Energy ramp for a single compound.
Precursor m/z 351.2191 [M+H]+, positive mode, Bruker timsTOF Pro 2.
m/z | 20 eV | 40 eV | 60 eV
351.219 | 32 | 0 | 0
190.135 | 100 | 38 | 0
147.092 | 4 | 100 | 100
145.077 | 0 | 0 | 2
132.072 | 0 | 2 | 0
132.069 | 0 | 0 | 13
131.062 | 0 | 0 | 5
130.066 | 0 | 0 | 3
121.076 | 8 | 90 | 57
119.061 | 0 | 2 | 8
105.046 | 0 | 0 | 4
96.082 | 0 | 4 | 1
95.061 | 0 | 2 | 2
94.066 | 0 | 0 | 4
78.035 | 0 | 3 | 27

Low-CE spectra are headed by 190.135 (C11H16N3+); high-CE spectra are headed by 147.092 (C9H11N2+).
Q: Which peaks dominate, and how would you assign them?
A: 190.135 C11H16N3+; 147.092 C9H11N2+; 132.069 C8H8N2+; 121.076 C7H9N2+; 78.035 C5H4N+
Q: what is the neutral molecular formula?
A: C21H26N4O
Q: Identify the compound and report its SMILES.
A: CC(C(=O)N1CCCc2ccccc21)N1CCN(c2ccccn2)CC1
